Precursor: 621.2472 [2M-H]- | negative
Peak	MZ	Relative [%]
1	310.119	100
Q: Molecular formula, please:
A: C17H17N3O3
Q: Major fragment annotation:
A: 310.119 C17H16N3O3-
Q: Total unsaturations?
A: 11
Q: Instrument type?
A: Bruker timsTOF Pro 2
Q: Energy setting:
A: 40 eV
Q: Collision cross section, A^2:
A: 256.5
